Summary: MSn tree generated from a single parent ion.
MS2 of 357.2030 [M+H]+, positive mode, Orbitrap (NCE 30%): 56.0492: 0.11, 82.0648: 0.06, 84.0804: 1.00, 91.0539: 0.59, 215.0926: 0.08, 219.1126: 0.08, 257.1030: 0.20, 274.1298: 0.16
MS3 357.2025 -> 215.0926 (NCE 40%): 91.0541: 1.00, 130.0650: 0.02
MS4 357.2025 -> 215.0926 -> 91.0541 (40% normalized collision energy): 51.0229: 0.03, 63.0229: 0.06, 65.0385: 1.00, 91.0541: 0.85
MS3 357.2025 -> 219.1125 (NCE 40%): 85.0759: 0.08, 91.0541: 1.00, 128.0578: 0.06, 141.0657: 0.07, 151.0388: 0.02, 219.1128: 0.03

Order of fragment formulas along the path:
C18H25N6O2+ -(C7H14N2O)-> C11H11N4O+ -(C4H4N4O)-> C7H7+
1. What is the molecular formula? C18H24N6O2
2. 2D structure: C1CNCCC1n1cc(C(=O)N(CCC(N)=O)Cc2ccccc2)nn1
3. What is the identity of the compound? 3-{N-benzyl-1-[1-(piperidin-4-yl)-1H-1,2,3-triazol-4-yl]formamido}propanamide
